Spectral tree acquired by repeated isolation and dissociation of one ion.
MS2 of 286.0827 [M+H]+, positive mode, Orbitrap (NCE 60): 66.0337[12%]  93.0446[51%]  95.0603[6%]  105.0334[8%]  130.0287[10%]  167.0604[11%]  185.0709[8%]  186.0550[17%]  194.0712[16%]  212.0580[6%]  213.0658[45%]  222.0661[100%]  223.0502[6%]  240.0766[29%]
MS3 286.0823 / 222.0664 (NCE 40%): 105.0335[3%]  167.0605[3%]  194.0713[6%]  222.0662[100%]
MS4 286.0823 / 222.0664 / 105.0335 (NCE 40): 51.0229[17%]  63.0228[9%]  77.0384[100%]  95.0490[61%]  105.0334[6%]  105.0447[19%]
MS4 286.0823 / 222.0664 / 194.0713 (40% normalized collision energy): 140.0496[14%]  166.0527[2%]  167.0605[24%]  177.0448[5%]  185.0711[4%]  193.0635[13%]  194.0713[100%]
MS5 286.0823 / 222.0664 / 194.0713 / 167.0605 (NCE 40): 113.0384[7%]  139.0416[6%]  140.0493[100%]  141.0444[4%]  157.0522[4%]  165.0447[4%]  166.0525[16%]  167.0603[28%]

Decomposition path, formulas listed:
C14H12N3O4+, minus CH4O3 gives C13H8N3O+, minus C6H3N3 gives C7H5O+
C14H12N3O4+, minus CH4O3 gives C13H8N3O+, minus CO gives C12H8N3+, minus CHN gives C11H7N2+
1. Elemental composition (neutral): C14H11N3O4
2. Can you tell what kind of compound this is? Organic acids and derivatives > Carboxylic acids and derivatives > Amino acids, peptides, and analogues
3. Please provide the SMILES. O=C(O)C(Cc1cnc[nH]1)N1C(=O)c2ccccc2C1=O
4. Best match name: phathalic-anhydride L-histidine
